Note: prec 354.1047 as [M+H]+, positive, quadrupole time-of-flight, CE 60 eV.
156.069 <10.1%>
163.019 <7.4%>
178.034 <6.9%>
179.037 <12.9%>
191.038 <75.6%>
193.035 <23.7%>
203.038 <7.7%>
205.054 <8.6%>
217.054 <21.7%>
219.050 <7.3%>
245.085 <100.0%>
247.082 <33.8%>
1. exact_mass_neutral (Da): 353.0965
2. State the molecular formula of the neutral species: C16H20ClN3O2S
3. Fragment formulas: 245.085 C14H14ClN2+, 217.054 C12H10ClN2+, 205.054 C11H10ClN2+, 203.038 C11H8ClN2+, 191.038 C10H8ClN2+, 179.037 C9H8ClN2+, 156.069 C10H8N2+
4. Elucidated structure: CS(=O)(=O)NCC1CCCN(c2ccnc3ccc(Cl)cc23)C1
